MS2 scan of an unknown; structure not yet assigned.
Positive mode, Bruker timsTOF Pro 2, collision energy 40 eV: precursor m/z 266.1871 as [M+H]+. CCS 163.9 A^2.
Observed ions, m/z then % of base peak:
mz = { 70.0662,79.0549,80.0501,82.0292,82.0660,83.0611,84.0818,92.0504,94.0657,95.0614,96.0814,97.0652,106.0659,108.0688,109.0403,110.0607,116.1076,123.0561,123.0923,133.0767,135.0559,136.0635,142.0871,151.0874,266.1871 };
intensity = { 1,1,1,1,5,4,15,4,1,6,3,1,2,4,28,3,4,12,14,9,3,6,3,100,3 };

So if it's [M+H]+, the molecule itself is 266.1871 - 1.0073 = 265.1798 Da.
Tolerance 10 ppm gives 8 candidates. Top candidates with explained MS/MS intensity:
C7H23N9S +0.4 ppm, 3%
C14H23N3O2 +3.0 ppm, 86%
C9H24ClN7 +6.2 ppm, 5%
C7H20FN9O +8.8 ppm, 57%
Assigning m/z 142.0871 as C7H12NO2+ works for C14H23N3O2; the same peak has no subformula in C7H20FN9O.
Most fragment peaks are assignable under C14H23N3O2, so it is kept (+3.0 ppm, RDBE 5).
Product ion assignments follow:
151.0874 C8H11N2O+, loss of C6H13NO
133.0767 C8H9N2+, loss of C6H15NO2
123.0923 C7H11N2+, loss of C7H13NO2
109.0403 C5H5N2O+, loss of C9H19NO
84.0818 C5H10N+, loss of C9H14N2O2; tetrahydropyridinium (piperidine type)
Fragment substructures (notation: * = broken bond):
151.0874 *C(=O)c1c(C)n[nH]c1C(C)C
123.0923 *c1c(C)n[nH]c1C(C)C
109.0403 *C(=O)c1c(C)n[nH]c1*
84.0818 *C1CCCN(*)C1
So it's COC1CCCN(C(=O)c2c(C)n[nH]c2C(C)C)C1, which fits C14H23N3O2.
